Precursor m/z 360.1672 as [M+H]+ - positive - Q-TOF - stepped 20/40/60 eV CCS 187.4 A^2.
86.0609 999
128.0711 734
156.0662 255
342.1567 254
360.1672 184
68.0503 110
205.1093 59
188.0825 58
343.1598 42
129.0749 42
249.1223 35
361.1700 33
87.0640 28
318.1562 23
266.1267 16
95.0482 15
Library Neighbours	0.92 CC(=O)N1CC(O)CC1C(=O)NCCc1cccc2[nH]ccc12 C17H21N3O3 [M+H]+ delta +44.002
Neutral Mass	359.1594
Candidate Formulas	C17H21N5O4 (+1.6 ppm), C15H31Cl2NO4 (-8.6 ppm), C13H23FN7O2P (-9.9 ppm); 61 CHNOPSFCl formulas within 10 ppm
Formula	C17H21N5O4
Fragments	342.1567 C17H20N5O3+, 205.1093 C10H13N4O+, 188.0825 C10H10N3O+, 156.0662 C7H10NO3+, 128.0711 C6H10NO2+, 86.0609 C4H8NO+, 68.0503 C4H6N+
Smiles	CC(=O)N1CC(O)CC1C(=O)NCc1nc(COc2ccccc2)n[nH]1
